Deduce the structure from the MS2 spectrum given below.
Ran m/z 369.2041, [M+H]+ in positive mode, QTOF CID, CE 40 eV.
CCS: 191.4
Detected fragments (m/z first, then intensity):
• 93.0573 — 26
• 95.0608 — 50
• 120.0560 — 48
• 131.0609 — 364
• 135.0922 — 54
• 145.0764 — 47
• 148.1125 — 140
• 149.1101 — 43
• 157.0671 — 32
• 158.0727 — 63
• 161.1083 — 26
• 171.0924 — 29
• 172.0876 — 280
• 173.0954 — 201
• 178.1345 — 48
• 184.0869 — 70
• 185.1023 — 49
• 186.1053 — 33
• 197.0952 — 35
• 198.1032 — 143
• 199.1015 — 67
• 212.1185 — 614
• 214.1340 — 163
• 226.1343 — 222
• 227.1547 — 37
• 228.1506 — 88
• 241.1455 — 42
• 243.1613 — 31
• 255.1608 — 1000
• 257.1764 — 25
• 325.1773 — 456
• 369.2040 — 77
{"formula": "C19H24N6O2", "smiles": "COCc1noc(CN2Cc3cnn(-c4ccncc4)c3CC(C)(C)C2)n1"}
